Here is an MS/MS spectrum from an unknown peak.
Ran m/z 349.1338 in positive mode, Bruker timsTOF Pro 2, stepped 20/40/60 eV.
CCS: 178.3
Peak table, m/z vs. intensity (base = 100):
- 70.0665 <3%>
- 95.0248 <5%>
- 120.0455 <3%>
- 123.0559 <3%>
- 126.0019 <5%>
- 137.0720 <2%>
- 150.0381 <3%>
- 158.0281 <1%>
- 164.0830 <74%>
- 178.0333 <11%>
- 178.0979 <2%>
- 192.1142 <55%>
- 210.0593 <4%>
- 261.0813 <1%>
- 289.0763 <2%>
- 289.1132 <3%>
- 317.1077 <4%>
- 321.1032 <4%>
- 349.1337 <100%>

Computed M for [M+H]+: 349.1338 - 1.0073 = 348.1265
Mass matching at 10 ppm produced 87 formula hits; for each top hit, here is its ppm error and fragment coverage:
C13H21FN4O4S -0.7 ppm, 97%
C11H15F3N8O2 -1.4 ppm, 93%
C14H14F2N8O +1.9 ppm, 94%
C14H25N2O4PS -2.1 ppm, 96%
C16H20N4O3S +2.6 ppm, 98%
Parsimony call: C16H20N4O3S (+2.6 ppm, RDBE 9) beats C13H21FN4O4S, which covers the fragments equally but needs more heteroatom kinds.
Product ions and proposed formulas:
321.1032 C14H17N4O3S+, loss of ethylene (C2H4)
317.1077 C15H17N4O2S+, loss of methanol (CH4O)
192.1142 C10H14N3O+, loss of C6H7NO2S
178.0333 C9H8NOS+, loss of C7H13N3O2
164.0830 C8H10N3O+, loss of C8H11NO2S
126.0019 C5H4NOS+, loss of C11H17N3O2
95.0248 C4H3N2O+, loss of C12H18N2O2S
Fragment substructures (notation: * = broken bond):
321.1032 *Oc1cc(N2CCCC2c2nc(C(=O)OC)c(C)s2)ncn1
317.1077 *C(=O)c1nc(C2CCCN2c2cc(OCC)ncn2)sc1C
192.1142 *C1CCCN1c1cc(OCC)ncn1
126.0019 *C(=O)c1nc(*)sc1C
Structure: C(=O)(OC)c1nc(C2CCCN2c2cc(OCC)ncn2)sc1C (C16H20N4O3S).
